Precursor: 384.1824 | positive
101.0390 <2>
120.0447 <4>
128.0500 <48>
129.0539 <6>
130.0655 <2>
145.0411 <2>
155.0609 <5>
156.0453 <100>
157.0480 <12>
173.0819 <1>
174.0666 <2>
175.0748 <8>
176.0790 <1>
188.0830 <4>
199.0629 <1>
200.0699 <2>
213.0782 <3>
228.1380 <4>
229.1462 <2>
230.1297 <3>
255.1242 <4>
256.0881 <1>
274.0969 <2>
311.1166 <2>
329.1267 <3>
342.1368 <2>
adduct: [M+H]+
formula: C23H21N5O
fragments: 255.1242 C14H15N4O+, 213.0782 C11H9N4O+, 156.0453 C10H6NO+, 155.0609 C10H7N2+, 128.0500 C9H6N+, 120.0447 C7H6NO+
groups: amide, benzene ring, pyridine
smiles: O=C(Nc1ccc(-c2nnc3n2CCCCC3)cc1)c1cccc2cccnc12
instrument: Bruker timsTOF Pro 2
collision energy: 60 eV
ccs: 200.9
